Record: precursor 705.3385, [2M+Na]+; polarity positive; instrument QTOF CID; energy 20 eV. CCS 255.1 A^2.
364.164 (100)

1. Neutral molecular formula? C19H23N3O3
2. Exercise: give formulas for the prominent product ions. 364.164 C19H23N3NaO3+
